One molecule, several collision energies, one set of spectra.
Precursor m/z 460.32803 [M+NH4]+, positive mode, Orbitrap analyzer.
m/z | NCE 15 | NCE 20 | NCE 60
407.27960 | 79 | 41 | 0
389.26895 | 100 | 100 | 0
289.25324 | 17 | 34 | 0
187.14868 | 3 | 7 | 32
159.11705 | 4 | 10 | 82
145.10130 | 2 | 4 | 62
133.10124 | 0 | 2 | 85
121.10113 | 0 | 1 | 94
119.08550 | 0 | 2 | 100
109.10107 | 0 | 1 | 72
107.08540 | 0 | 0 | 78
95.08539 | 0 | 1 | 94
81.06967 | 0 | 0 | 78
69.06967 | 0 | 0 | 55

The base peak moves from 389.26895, C24H37O4+, at the lowest energy to 119.08550, C9H11+, at the highest.
1. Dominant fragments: 407.27960 C24H39O5+, 389.26895 C24H37O4+, 289.25324 C20H33O+, 187.14868 C14H19+, 159.11705 C12H15+, 145.10130 C11H13+, 133.10124 C10H13+, 121.10113 C9H13+
2. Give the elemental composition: C24H42O7
3. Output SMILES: OC(=O)CCC(=O)OCCC(C)CCC1(C)C(C)CCC2(C)C1CC(O)C(O)C2(C)O
